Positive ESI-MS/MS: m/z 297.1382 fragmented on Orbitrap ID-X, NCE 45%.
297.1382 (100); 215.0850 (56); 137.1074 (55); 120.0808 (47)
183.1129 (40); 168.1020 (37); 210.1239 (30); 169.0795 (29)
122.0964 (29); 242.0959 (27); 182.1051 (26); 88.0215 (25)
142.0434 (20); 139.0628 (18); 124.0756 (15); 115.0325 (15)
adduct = [M+H]+
formula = C13H20N4O2S
smiles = C1NC(=O)C2(CCN(c3nc(CC)ns3)CC2)CC1O
